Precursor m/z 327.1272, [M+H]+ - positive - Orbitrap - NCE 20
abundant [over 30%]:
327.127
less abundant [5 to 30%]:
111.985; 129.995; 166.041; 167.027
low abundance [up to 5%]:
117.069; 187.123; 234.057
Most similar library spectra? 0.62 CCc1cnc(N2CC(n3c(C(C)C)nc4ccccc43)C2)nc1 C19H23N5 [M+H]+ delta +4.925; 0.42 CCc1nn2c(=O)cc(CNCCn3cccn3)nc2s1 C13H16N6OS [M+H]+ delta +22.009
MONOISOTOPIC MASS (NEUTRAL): 326.1201
Formula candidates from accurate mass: C17H18N4OS (-0.6 ppm), C11H17F3N4O4 (-0.8 ppm), C15H20FN2O3P (+1.1 ppm), C12H21F2N2O4P (-2.4 ppm), C19H19ClN2O (+4.1 ppm); 26 CHNOPSFCl formulas within 5 ppm
What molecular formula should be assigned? C17H18N4OS
Report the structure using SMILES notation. CC(C)c1nc2ccccc2n1C1CN(C(=O)c2cscn2)C1
